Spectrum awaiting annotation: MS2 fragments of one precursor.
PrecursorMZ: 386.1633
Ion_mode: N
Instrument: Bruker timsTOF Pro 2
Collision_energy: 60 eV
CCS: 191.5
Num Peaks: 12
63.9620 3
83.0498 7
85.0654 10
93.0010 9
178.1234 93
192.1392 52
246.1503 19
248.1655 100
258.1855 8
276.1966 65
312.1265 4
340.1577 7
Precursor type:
[M+HCOO]-
Neutral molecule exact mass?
341.1661
Which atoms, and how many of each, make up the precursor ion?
C18H28NO6S-
Fragment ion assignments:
276.1966 C17H26NO2-, 248.1655 C15H22NO2-, 246.1503 C15H20NO2-, 192.1392 C12H18NO-, 178.1234 C11H16NO-
Looking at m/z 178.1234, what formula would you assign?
C11H16NO-
Single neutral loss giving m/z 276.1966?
CH2O4S
Which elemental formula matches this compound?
C17H27NO4S
Number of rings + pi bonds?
5
Moieties:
amide; alcohol
What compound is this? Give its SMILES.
O=C(NCC1(O)CCS(=O)(=O)CC1)C1C2CC3CC(C2)CC1C3
Assigned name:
N-[(4-hydroxy-1,1-dioxo-1lambda6-thian-4-yl)methyl]adamantane-2-carboxamide
